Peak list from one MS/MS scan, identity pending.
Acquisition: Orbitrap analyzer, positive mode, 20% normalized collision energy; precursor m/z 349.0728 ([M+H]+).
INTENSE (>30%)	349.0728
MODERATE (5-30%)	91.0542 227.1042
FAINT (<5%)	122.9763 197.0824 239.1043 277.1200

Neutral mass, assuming [M+H]+: 349.0728 - 1.0073 = 348.0655 Da.
Q: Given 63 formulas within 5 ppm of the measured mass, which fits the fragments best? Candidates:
C15H14Cl2N6 -0.5 ppm, 96%
C15H13ClF4N2O +0.8 ppm, 89%
C17H17Cl2F3 -1.2 ppm, 93%
C14H13F4N2O2P +1.3 ppm, 89%
C13H10ClFN8O +1.5 ppm, 89%
NOTE: C15H14Cl2N6 and C17H17Cl2F3 tie on coverage -> reporting C15H14Cl2N6 (-0.5 ppm, RDBE 11)
Top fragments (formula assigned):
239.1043 C12H11N6+, loss of C3H4Cl2
227.1042 C11H11N6+, loss of C4H4Cl2
122.9763 C4H5Cl2+, loss of C11H10N6
91.0542 C7H7+, loss of C8H8Cl2N6; benzyl/tropylium
Bond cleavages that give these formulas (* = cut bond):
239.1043 *CNc1ncnc2c1nnn2Cc1ccccc1
227.1042 *Nc1ncnc2c1nnn2Cc1ccccc1
122.9763 *CC1CC1(Cl)Cl
91.0542 *Cc1ccccc1
Match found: C15H14Cl2N6 / C(Nc1ncnc2c1nnn2Cc1ccccc1)C1CC1(Cl)Cl
